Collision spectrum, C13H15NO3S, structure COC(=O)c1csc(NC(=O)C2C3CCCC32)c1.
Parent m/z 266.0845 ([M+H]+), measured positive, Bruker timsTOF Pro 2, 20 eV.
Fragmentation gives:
strong (>30%): 109.0649
medium (5-30%): 81.0700 158.0272
weak (<5%): 79.0542 266.0852
